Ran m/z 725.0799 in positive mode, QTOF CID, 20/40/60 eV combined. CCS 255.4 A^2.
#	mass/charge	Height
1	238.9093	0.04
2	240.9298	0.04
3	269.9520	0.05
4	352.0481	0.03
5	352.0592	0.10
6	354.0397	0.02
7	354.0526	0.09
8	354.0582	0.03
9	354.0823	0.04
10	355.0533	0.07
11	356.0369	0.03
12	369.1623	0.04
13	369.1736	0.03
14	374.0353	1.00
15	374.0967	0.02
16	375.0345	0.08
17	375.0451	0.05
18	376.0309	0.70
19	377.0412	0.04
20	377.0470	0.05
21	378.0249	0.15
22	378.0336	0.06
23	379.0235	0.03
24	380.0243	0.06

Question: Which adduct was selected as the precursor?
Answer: [2M+Na]+
Question: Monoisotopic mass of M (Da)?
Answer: 351.0463
Question: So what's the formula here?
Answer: C14H19Cl2NO3S
Question: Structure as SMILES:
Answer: CCC1CCCCN1S(=O)(=O)c1ccc(Cl)c(Cl)c1OC
